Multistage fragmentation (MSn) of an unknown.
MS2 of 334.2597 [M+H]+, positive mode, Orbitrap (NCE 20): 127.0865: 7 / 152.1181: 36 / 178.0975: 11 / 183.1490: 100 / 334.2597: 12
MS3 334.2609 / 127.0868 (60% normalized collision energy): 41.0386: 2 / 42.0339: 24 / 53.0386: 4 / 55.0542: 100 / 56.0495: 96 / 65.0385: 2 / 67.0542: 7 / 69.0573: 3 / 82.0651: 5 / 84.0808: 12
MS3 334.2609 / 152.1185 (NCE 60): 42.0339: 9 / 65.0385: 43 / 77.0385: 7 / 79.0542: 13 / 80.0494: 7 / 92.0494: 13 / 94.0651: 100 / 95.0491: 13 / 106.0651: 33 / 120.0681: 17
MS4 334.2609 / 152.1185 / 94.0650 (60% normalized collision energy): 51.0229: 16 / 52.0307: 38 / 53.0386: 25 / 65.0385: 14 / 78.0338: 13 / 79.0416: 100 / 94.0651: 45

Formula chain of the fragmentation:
C18H32N5O+, minus C12H21N3 gives C6H11N2O+
C18H32N5O+, minus C10H18N2O gives C8H14N3+, minus C2H6N2 gives C6H8N+
- Deduce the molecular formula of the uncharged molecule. C18H31N5O
- Which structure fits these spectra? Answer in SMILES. CN(C)c1cccc(CNC(=O)NC2CCN(C(C)(C)C)CC2)n1
